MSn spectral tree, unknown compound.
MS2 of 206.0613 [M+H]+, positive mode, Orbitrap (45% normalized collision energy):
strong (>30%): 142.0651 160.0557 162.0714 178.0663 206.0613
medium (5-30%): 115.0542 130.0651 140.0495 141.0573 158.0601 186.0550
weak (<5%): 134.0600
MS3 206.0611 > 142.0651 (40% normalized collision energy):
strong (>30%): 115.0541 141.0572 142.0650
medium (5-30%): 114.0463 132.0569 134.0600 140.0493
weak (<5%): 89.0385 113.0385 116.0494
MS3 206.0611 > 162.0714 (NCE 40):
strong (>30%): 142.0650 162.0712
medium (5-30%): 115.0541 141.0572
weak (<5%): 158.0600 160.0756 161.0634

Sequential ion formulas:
C11H9FNO2+ -(CHFO2)-> C10H8N+
C11H9FNO2+ -(CO2)-> C10H9FN+
Which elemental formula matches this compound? C11H8FNO2
In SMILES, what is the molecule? Cc1cc(F)c2ncc(C(=O)O)cc2c1
